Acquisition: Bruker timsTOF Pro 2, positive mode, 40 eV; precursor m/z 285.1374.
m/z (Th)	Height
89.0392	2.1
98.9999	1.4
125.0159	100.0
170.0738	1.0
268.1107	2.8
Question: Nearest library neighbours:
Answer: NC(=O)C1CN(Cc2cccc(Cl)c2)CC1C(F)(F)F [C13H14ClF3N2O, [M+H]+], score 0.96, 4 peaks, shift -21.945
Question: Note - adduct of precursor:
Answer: [M+H]+
Question: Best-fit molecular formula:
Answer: C14H21ClN2O2
Question: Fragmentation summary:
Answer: 125.0159 C7H6Cl+
Question: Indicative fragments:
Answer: 125.0159 = chlorobenzyl
Question: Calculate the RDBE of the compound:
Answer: 5
Question: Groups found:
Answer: amide, alcohol, primary amine, benzene ring, aryl chloride
Question: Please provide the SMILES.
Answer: CCN(Cc1ccccc1Cl)C(=O)CC(CN)CO
Question: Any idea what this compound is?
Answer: 4-amino-N-[(2-chlorophenyl)methyl]-N-ethyl-3-(hydroxymethyl)butanamide
